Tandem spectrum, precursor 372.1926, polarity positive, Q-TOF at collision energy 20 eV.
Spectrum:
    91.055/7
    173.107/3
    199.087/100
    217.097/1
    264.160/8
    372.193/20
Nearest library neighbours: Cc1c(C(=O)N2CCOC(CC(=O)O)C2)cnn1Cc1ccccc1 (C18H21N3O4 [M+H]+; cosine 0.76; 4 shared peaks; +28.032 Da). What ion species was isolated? [M+H]+. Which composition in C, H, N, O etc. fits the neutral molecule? C20H25N3O4. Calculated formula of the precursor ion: C20H26N3O4+. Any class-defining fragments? 91.055 = benzyl/tropylium. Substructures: carboxylic acid; amide; benzene ring; pyrazole. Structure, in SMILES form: Cc1c(C(=O)N(CCC(=O)O)C2CCOCC2)cnn1Cc1ccccc1.
